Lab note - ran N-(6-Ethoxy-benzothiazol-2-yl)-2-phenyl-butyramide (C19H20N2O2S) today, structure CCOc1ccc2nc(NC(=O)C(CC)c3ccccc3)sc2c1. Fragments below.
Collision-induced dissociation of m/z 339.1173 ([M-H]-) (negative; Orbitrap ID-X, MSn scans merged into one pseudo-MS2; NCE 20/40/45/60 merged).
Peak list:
50.003 6
52.019 5
56.980 3
57.976 26
80.980 3
84.975 8
107.991 3
108.975 19
135.002 3
135.986 92
162.997 100
164.005 18
190.992 97
193.043 5
310.077 7
339.116 36
